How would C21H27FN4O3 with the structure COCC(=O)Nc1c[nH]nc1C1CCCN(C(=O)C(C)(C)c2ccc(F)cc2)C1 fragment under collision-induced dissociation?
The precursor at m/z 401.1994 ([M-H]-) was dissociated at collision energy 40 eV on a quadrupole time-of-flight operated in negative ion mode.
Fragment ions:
idx	m/z	int	Ion
1	108.020	4	C4H2N3O-
2	132.056	5	C7H6N3-
3	188.082	4	C10H10N3O-
4	191.094	57	C9H11N4O-
5	208.109	86	C10H14N3O2-
6	220.111	100
7	263.114	3	C12H15N4O3-
8	401.199	32	C21H26FN4O3-
